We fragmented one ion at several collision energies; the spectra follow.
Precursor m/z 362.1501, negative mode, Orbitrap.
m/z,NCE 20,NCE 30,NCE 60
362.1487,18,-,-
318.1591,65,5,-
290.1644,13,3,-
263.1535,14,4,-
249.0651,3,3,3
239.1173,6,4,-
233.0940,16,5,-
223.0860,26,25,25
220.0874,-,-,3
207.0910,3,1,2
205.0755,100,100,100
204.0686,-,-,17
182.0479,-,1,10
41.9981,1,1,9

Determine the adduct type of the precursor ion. [M-H]-
Interpreted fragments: 318.1591 C20H20N3O-; 290.1644 C19H20N3-; 223.0860 C14H11N2O-; 205.0755 C14H9N2-; 204.0686 C14H8N2-; 182.0479 C11H6N2O-
Give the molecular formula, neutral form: C21H21N3O3
Chemical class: Amino acids, peptides, and analogues
Give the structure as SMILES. CC(C)CC(NC(=O)c1cc(-c2ccccn2)nc2ccccc12)C(=O)O
